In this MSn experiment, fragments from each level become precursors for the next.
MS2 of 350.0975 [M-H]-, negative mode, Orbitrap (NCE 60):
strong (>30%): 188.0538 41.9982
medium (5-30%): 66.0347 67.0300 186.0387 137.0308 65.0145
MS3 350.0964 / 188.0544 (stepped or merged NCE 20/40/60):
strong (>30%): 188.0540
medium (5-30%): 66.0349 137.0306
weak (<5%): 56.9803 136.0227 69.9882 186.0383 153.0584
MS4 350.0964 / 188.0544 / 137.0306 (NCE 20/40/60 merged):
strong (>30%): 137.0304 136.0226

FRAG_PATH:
C19H16N3O2S-, minus C8H6N2O2 gives C11H10NS-, minus C4H3 gives C7H7NS-
{"formula": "C19H17N3O2S", "smiles": "NC(=O)c1cccc(NC(=O)c2c(-n3cccc3)sc3c2CCC3)c1"}
